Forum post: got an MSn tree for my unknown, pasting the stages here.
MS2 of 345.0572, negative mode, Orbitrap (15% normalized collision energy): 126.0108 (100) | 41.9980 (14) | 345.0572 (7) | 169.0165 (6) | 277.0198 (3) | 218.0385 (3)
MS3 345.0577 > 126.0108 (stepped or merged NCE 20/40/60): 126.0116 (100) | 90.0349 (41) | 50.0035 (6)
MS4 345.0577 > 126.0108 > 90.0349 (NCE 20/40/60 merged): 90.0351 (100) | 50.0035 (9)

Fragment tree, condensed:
C16H14ClN4OS- -(C10H9N3OS)-> C6H5ClN- -(ClH)-> C6H4N-
ADDUCT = [M-H]-
FORMULA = C16H15ClN4OS
SMILES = O=C(NCC(c1ccsc1)n1cccn1)Nc1ccccc1Cl
